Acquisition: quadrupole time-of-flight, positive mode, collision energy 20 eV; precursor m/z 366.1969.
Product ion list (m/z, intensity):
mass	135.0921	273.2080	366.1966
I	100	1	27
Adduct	[M+H]+
Neutral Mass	365.1885
Candidate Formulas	C17H33ClNO3P (+2.6 ppm), C17H27N5O2S (+3.0 ppm), C19H28ClN3O2 (+7.2 ppm); 42 CHNOPSFCl formulas within 10 ppm
Formula	C17H27N5O2S
Precursor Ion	C17H28N5O2S+
Fragments	135.0921 C8H11N2+
Groups	sulfonamide, imidazole, pyrazole
Smiles	CCc1nn(C)c(CC)c1S(=O)(=O)N(C)Cc1cn2c(n1)CCCC2
